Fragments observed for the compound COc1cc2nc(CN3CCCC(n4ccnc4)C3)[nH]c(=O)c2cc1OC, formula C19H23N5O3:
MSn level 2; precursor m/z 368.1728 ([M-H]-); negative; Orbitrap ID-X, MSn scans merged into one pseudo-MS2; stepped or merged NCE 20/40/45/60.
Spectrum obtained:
189.030 100 C9H5N2O3-
161.036 98 C8H5N2O2-
204.054 56
67.030 36 C3H3N2-
310.131 27 C16H16N5O2-
203.046 23 C10H7N2O3-
338.125 18 C17H16N5O3-
368.172 12 C19H22N5O3-
353.149 10 C18H19N5O3-
286.119 9 C15H16N3O3-
174.043 8 C9H6N2O2-
120.009 8
